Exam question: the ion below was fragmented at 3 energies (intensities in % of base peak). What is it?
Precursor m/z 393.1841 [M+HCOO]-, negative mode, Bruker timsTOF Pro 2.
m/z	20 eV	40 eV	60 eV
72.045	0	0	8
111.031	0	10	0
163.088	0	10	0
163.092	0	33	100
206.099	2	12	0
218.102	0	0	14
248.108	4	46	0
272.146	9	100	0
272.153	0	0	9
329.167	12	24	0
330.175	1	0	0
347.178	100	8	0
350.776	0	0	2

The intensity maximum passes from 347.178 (C19H24FN2O3-) at low energy to 163.092 (C11H12F-) at high energy.
Which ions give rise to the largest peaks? 347.178 C19H24FN2O3-; 329.167 C19H22FN2O2-; 272.146 C17H19FNO-; 206.099 C12H13FNO-; 163.092 C11H12F-. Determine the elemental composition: C19H25FN2O3. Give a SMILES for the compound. O=C(c1ccc(F)c(CC=C(C)C)c1)N1CC(O)C(CC(=O)NC)C1.
